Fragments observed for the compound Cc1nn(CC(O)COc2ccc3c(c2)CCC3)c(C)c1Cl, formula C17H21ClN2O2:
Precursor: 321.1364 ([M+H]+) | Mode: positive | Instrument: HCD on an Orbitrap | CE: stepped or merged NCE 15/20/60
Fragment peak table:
- above 30% of base peak: 143.0368; 187.0631; 321.1363
- 5-30%: 117.0695; 131.0368; 169.0525
- below 5%: 57.0333; 91.0538; 145.0644; 145.1009; 173.0960
